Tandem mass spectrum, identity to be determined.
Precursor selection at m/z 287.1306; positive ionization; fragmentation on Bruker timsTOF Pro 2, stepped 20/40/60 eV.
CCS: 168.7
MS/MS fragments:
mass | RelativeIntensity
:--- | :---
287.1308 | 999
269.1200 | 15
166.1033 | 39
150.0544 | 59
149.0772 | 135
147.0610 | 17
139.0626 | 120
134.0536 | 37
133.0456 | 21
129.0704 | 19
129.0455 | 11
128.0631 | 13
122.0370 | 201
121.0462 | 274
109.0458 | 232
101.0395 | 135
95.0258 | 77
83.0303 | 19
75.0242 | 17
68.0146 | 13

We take [M+H]+, so the intact neutral weighs 287.1306 - 1.0073 = 286.1233 Da.
formula_candidates=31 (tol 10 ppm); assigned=C15H15FN4O; error=+1.2 ppm; rdbe=10
Working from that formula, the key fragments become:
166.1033 C10H13FN+, loss of C5H3N3O
150.0544 C6H6N4O+, loss of C9H10F
149.0772 C10H10F+, loss of C5H6N4O
139.0626 C5H7N4O+, loss of C10H9F
134.0536 C9H7F+, loss of C6H9N4O
122.0370 C5H4N3O+, loss of C10H12FN
121.0462 C8H6F+, loss of C7H10N4O
109.0458 C7H6F+, loss of C8H10N4O; fluorobenzyl
These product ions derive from Nc1ncncc1C(=O)NCC1(c2ccc(F)cc2)CC1, molecular formula C15H15FN4O.
